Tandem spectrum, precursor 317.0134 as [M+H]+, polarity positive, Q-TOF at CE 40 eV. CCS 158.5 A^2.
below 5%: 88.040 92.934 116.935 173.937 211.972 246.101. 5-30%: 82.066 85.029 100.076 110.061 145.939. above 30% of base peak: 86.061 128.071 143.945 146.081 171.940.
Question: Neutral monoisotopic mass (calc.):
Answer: 316.0059
Question: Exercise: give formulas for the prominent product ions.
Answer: 171.940 C5H3BrNO+, 146.081 C6H12NO3+, 143.945 C4H3BrN+, 128.071 C6H10NO2+, 86.061 C4H8NO+
Question: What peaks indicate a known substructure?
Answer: 100.076 = methylene-morpholinium
Question: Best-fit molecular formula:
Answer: C11H13BrN2O4
Question: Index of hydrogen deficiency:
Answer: 6
Question: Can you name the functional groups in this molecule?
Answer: carboxylic acid; amide; morpholine; aryl bromide
Question: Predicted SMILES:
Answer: O=C(O)CC1CN(C(=O)c2cc(Br)c[nH]2)CCO1
